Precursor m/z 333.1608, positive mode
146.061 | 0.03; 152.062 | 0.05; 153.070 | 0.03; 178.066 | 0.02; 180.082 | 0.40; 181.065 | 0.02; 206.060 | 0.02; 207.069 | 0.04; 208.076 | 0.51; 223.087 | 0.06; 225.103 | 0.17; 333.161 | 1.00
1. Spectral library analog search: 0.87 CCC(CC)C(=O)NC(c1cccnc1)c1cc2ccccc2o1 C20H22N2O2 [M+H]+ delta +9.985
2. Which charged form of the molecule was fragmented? [M+H]+
3. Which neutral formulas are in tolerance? C20H25ClO2 (-2.4 ppm), C21H20N2O2 (+3.1 ppm), C13H24N4O4S (+5.1 ppm); 51 CHNOPSFCl formulas within 10 ppm
4. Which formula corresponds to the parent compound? C21H20N2O2
5. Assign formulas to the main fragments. 225.103 C14H13N2O+, 208.076 C14H10NO+, 180.082 C13H10N+
6. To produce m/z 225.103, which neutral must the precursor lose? C7H8O
7. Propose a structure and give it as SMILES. O=C(CC1C=CCC1)NC(c1cccnc1)c1cc2ccccc2o1
8. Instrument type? Bruker timsTOF Pro 2
9. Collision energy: 20/40/60 eV combined
10. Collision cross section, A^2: 188.7
